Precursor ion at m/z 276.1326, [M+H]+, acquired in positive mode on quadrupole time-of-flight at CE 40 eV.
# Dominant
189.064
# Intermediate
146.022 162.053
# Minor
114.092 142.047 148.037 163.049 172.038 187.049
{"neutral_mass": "275.1245", "candidate_formulas": "C9H17F4N3O2 (-1.3 ppm), C12H16F3N3O (+2.8 ppm), C10H13N9O (+3.7 ppm), C6H19ClFN7O2 (-7.1 ppm); 16 CHNOPSFCl formulas within 10 ppm", "formula": "C12H16F3N3O", "smiles": "FC(F)(F)c1ccc(NCCN2CCOCC2)nc1", "name": "N-[2-(morpholin-4-yl)ethyl]-5-(trifluoromethyl)pyridin-2-amine"}
